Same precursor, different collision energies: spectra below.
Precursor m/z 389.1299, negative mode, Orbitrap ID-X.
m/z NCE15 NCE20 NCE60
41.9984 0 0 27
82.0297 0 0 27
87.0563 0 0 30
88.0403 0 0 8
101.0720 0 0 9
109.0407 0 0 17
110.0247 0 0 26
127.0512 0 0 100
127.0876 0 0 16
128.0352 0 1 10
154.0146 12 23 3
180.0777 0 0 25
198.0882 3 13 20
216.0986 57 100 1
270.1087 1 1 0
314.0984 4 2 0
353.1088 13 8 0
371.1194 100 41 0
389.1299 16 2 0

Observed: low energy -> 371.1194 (C14H19N4O8-) base peak; high energy -> 127.0512 (C5H7N2O2-) base peak.
Q: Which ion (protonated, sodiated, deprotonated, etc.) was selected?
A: [M-H]-
Q: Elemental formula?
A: C14H22N4O9
Q: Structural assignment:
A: CC(N)C(=O)NC(CCC(=O)O)C(=O)NC(CC(=O)O)C(=O)NCC(=O)O
Q: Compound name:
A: Epitalon
